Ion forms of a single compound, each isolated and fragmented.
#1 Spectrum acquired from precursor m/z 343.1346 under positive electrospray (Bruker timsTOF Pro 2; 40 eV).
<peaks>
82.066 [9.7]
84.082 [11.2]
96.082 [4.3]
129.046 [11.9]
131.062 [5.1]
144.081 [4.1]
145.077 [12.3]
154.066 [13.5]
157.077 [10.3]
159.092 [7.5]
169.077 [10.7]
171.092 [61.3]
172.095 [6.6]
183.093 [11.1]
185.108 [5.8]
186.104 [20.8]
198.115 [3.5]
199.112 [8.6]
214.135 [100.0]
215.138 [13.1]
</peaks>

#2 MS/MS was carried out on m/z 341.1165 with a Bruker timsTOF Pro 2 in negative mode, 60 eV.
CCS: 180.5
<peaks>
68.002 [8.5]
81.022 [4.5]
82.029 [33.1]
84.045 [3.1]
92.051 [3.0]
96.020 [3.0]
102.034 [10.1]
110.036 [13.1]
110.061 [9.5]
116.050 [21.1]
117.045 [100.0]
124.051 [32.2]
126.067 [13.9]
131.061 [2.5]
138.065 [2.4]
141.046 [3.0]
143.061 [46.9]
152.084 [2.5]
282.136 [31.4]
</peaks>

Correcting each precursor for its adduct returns 342.1273 from 343.1346 as [M+H]+; 342.1238 from 341.1165 as [M-H]-.
{"formula": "C16H18N6OS", "fragments": "from the [M+H]+ precursor, 214.135 C13H16N3+; 186.104 C11H12N3+; 171.092 C11H11N2+; 154.066 C11H8N+; 145.077 C9H9N2+", "name": "2-[4-(2-cyanophenyl)-1,4-diazepan-1-yl]-N-(1,3,4-thiadiazol-2-yl)acetamide", "smiles": "N#Cc1ccccc1N1CCCN(CC(=O)Nc2nncs2)CC1"}
